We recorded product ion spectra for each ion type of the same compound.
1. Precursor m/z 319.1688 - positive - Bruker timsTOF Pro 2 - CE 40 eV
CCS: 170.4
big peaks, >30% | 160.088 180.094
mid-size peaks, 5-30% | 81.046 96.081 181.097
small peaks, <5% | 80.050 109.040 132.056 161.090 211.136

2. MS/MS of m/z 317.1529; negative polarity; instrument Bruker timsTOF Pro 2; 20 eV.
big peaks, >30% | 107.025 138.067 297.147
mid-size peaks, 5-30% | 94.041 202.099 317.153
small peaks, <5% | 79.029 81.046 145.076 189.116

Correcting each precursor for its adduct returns 318.1615 from 319.1688 as [M+H]+; 318.1602 from 317.1529 as [M-H]-.
Formula	C15H19FN6O
Fragments	from the [M+H]+ precursor, 211.136 C10H16FN4+; 180.094 C9H11FN3+; 109.040 C5H5N2O+; 96.081 C6H10N+
Smiles	c1ccnnc1N1CC(F)CC1CN(C)C(=O)Cc1ccn[nH]1
